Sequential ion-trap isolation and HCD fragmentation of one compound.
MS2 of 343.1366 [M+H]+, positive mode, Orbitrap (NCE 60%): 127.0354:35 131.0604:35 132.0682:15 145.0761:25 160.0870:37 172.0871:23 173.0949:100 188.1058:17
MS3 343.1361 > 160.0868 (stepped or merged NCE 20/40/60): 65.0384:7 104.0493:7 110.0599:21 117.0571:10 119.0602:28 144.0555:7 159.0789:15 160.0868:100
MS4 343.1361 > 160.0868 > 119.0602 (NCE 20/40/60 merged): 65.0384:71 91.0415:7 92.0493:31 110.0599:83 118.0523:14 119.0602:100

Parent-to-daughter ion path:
C18H17F2N4O+ -(C9H7F2NO)-> C9H10N3+ -(C2H3N)-> C7H7N2+
1. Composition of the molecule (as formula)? C18H16F2N4O
2. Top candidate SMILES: Cn1cc(-c2cc(CNC(=O)Cc3ccc(F)cc3F)ccn2)cn1
